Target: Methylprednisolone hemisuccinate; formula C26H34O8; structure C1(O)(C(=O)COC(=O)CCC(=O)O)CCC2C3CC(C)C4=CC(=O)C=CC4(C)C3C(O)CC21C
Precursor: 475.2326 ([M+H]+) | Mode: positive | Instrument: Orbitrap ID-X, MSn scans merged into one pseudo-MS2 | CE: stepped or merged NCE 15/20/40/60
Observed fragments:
Peak m/z,norm. int.,assignment
321.185,100,C22H25O2+
161.096,100,C11H13O+
135.080,86,C9H11O+
339.195,82,C22H27O3+
253.158,70,C18H21O+
101.023,69,C4H5O3+
185.096,50,C13H13O+
121.065,49,C8H9O+
457.222,47,C26H33O7+
303.174,47,C22H23O+
165.070,46,C13H9+
251.143,40,C18H19O+
211.112,36,C15H15O+
279.174,34,C20H23O+
73.028,34,C3H5O2+
105.070,32,C8H9+
159.080,29,C11H11O+
55.018,27,C3H3O+
187.111,27,C13H15O+
293.190,26,C21H25O+
